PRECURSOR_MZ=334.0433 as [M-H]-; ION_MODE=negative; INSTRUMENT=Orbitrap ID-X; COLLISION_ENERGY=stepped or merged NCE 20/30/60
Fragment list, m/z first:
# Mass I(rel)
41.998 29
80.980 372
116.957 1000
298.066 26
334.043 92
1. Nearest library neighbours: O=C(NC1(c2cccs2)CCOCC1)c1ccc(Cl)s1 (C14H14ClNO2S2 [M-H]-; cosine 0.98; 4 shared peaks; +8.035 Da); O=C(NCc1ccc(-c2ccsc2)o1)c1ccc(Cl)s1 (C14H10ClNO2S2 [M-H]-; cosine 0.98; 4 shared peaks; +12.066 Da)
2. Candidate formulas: C12H15ClFN3O3S (-0.3 ppm), C10H17ClF2NO5P (+1.4 ppm), C8H13F4N5OS2 (+2.4 ppm), C15H14ClN3O2S (+3.1 ppm); 49 CHNOPSFCl formulas within 5 ppm
3. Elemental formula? C15H14ClN3O2S
4. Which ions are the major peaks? 116.957 C4H2ClS-
5. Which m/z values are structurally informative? 41.998 = cyanate
6. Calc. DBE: 10
7. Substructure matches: amide; furan; thiophene; imidazole; aryl chloride
8. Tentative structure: Cn1cc(-c2ccco2)nc1CCNC(=O)c1ccc(Cl)s1
